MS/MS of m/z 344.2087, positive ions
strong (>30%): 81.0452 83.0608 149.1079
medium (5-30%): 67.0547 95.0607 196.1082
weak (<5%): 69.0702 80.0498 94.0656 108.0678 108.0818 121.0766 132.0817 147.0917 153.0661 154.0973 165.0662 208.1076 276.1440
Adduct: [M+H]+
Neutral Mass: 343.2008
Formula: C18H25N5O2
Smiles: Cc1nnc(C23COCC2CN(Cc2ccnn2C2CCCC2)C3)o1
Instrument: Bruker timsTOF Pro 2
Collision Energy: 40 eV
Ccs: 184.0
